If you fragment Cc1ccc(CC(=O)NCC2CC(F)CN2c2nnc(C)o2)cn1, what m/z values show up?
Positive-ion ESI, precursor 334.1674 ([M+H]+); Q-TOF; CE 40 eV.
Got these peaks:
<pre>
  79.055:2
  82.066:3 (C5H8N+)
  83.025:5
  102.072:6 (C5H9FN+)
  106.066:15 (C7H8N+)
  134.061:100 (C8H8NO+)
  144.070:3
  156.094:5 (C7H11FN3+)
  159.105:15 (C6H12FN4+)
  164.088:2
  183.105:11 (C8H12FN4+)
  184.089:13 (C8H11FN3O+)
  191.119:2
  201.115:26 (C8H14FN4O+)
</pre>
Ion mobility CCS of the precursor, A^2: 172.8
